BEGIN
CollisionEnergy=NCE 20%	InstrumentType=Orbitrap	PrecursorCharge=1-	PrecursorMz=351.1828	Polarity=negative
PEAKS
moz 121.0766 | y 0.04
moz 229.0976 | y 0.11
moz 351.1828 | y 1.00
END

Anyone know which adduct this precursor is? [M-H]-
Monoisotopic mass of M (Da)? 352.1899
Based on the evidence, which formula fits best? C20H24N4O2
Write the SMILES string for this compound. Cc1ccc(C(=O)NCC2CC2)cc1NC(=O)c1cnn2c1CCCC2
